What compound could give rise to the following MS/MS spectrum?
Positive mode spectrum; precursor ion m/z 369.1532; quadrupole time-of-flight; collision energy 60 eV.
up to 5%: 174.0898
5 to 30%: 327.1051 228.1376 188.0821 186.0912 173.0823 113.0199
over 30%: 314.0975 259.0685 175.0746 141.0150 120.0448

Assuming [M+H]+, subtracting the adduct gives 369.1532 - 1.0073 = 368.1459 Da for the neutral.
Elemental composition C20H18F2N4O (+2.9 ppm, RDBE 13), picked from 88 formulas within 10 ppm.
The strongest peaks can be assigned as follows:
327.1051 C17H13F2N4O+, loss of C3H6
314.0975 C16H12F2N4O+, loss of C4H7
173.0823 C9H9N4+, loss of C11H10F2O
141.0150 C7H3F2O+, loss of C13H16N4
120.0448 C7H6NO+, loss of C13H13F2N3
113.0199 C6H3F2+, loss of C14H16N4O
Bond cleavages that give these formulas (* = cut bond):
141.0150 *C(=O)c1cc(F)cc(F)c1
120.0448 *C(=O)Nc1ccc(*)cc1
113.0199 *c1cc(F)cc(F)c1
Final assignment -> 3,5-difluoro-N-(4-{5H,6H,7H,8H,9H-[1,2,4]triazolo[4,3-a]azepin-3-yl}phenyl)benzamide, C20H18F2N4O, O=C(Nc1ccc(-c2nnc3n2CCCCC3)cc1)c1cc(F)cc(F)c1
